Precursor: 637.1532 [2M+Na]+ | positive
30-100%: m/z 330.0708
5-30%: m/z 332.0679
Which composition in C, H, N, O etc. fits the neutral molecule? C14H17N3OS2. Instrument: Bruker timsTOF Pro 2. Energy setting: 20/40/60 eV combined. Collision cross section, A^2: 236.3.
